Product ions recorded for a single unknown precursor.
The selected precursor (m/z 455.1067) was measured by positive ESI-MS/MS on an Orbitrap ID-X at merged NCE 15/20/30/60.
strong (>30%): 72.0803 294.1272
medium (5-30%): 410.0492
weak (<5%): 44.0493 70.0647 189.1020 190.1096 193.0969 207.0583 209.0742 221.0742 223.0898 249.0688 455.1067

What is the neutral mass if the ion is [M+H]+? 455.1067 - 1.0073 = 454.0994 Da.
A 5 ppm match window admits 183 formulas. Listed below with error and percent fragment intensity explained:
C13H17F3N8O5S -0.1 ppm, 100%
C12H20Cl2N10O5 -0.2 ppm, 100%
C20H24Cl2N4O2S -0.6 ppm, 100%
Fragment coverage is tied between C20H24Cl2N4O2S and C12H20Cl2N10O5; the assignment is C20H24Cl2N4O2S (-0.6 ppm, RDBE 10).
Going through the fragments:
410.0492 C18H18Cl2N3O2S+, loss of dimethylamine or ethylamine (C2H7N)
294.1272 C14H20N3O2S+, loss of C6H5Cl2N
249.0688 C12H13N2O2S+, loss of C8H12Cl2N2
221.0742 C11H13N2OS+, loss of C9H12Cl2N2O
72.0803 C4H10N+, loss of C16H15Cl2N3O2S
Result: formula C20H24Cl2N4O2S, SMILES CN(C)CCn1c2c(c(SCC(=O)Nc3ccc(Cl)c(Cl)c3)nc1=O)CCCC2
